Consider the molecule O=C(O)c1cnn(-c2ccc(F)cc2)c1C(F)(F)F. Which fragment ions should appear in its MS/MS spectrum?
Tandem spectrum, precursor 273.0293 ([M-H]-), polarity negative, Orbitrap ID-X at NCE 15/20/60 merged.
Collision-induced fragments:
<productMz>87.9999 92.9953 104.9953 110.0407 135.0359 162.0155 229.0387</productMz>
<rel_int>120 32 41 446 60 39 999</rel_int>
